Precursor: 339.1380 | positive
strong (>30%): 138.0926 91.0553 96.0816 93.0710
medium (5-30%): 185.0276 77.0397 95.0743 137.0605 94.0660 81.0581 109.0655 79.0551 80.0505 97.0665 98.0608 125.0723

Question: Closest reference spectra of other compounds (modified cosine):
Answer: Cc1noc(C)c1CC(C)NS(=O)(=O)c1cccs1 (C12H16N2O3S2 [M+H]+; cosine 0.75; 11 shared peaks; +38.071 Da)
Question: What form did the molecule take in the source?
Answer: [M+H]+
Question: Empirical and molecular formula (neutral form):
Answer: C16H22N2O4S
Question: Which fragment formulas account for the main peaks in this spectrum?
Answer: 138.0926 C8H12NO+; 96.0816 C6H10N+; 91.0553 C7H7+
Question: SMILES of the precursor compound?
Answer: CCC(NS(=O)(=O)c1cc(C)ccc1OC)c1c(C)noc1C
Question: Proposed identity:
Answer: N-[1-(3,5-dimethyl-1,2-oxazol-4-yl)propyl]-2-methoxy-5-methylbenzene-1-sulfonamide
Question: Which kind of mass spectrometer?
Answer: Bruker timsTOF Pro 2
Question: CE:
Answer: 40 eV
Question: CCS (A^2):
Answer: 177.3
